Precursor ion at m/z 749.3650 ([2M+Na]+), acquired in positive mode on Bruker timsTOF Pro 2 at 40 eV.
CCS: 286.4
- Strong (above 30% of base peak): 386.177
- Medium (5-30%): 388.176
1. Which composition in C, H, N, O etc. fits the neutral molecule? C20H29NO3S
2. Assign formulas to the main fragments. 386.177 C20H29NNaO3S+
